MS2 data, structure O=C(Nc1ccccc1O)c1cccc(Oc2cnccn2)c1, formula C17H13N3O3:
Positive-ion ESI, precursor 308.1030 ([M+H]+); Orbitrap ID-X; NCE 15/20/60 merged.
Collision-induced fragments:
LARGE [>30%]: m/z 199.051	171.055
MEDIUM [5-30%]: m/z 116.049	65.038	143.060
SMALL [<5%]: m/z 111.044	189.066
